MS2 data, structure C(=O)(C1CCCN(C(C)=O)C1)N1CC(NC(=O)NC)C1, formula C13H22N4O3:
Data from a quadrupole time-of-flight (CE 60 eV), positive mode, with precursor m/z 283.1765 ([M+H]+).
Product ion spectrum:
# m/z|intensità|assegnazione
71.060|4|C3H7N2+
74.060|7|C3H8NO+
82.066|4|C5H8N+
84.081|100|C5H10N+
94.066|5|C6H8N+
95.062|5|C5H7N2+
96.082|2|C6H10N+
97.073|2|
109.076|6|C6H9N2+
110.061|3|C6H8NO+
111.092|6|C6H11N2+
112.076|97|C6H10NO+
113.071|14|C5H9N2O+
131.081|4|
135.093|6|C8H11N2+
137.108|4|C8H13N2+
149.107|5|C9H13N2+
